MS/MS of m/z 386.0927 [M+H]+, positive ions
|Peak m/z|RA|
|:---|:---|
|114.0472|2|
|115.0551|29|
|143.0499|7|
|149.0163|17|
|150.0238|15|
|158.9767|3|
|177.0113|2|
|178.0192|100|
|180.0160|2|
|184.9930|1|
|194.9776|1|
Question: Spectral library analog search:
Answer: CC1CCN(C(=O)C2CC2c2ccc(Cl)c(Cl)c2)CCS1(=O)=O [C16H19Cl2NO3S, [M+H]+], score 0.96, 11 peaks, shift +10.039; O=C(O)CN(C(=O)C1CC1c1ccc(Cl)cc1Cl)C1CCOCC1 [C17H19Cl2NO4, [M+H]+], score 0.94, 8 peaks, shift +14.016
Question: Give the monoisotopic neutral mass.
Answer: 385.0848
Question: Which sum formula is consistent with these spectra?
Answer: C18H21Cl2NO4
Question: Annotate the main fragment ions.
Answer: 150.0238 C9H7Cl+, 149.0163 C9H6Cl+, 115.0551 C9H7+
Question: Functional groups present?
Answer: carboxylic acid; amide; benzene ring; aryl chloride
Question: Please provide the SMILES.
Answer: O=C(O)CCN(C(=O)C1CC1c1ccc(Cl)cc1Cl)C1CCOCC1
Question: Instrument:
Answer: Bruker timsTOF Pro 2
Question: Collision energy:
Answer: 60 eV
Question: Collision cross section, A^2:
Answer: 187.0
